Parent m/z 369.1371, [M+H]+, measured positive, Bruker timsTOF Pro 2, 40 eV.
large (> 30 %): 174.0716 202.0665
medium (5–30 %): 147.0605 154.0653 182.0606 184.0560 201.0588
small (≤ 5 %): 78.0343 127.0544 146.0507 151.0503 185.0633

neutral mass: 368.1285
precursor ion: C19H18FN4O3+
formula: C19H17FN4O3
rdbe: 13
groups: amide, benzene ring, pyridine, aryl fluoride
smiles: Cc1n[nH]c(=O)c(C(=O)NCc2cccnc2Oc2cccc(F)c2)c1C
name: N-{[2-(3-fluorophenoxy)pyridin-3-yl]methyl}-5,6-dimethyl-3-oxo-2,3-dihydropyridazine-4-carboxamide
